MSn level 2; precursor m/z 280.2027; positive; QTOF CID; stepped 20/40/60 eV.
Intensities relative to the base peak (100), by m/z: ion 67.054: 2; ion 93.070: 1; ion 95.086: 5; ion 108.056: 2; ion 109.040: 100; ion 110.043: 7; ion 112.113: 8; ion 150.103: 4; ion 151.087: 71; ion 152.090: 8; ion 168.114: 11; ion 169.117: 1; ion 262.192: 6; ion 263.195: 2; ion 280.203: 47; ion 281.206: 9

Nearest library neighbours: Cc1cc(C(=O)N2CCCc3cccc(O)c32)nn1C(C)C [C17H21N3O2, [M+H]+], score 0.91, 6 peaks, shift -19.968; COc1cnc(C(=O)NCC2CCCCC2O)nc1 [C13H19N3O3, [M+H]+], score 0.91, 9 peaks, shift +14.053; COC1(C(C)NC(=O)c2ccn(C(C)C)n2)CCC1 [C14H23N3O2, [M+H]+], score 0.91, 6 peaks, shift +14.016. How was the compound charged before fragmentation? [M+H]+. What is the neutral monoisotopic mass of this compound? 279.1947. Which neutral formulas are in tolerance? C15H25N3O2 (+2.7 ppm), C14H30ClNO2 (-3.9 ppm), C12H29N3O2S (-9.4 ppm); 8 CHNOPSFCl formulas within 10 ppm. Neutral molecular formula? C15H25N3O2. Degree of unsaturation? 5. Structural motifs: amide; alcohol; pyrazole. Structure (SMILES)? Cc1cc(C(=O)NCC2(CCO)CCC2)nn1C(C)C.
